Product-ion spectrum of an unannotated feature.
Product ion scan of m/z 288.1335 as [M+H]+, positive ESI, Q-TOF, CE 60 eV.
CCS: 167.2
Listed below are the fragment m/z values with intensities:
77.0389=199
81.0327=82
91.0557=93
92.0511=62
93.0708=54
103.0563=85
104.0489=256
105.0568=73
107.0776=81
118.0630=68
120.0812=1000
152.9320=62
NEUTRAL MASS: 287.1270
FRAGMENTS: 120.0812 C8H10N+; 104.0489 C7H6N+; 91.0557 C7H7+; 81.0327 C5H5O+; 77.0389 C6H5+
DIAGNOSTIC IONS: 77.0389 = phenyl
FORMULA: C15H17N3O3
SMILES: N(C)(CC(=O)NC(=O)NCc1ccco1)c1ccccc1
